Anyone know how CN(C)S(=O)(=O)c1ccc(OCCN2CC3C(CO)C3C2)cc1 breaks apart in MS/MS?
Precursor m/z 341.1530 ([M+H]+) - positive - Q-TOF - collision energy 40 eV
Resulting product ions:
{"productMz": [77.039,79.054,80.051,82.065,91.054,94.065,95.073,108.081,120.055,122.097,148.076,212.038], "I": [48,81,57,36,35,56,36,93,34,70,52,100]}
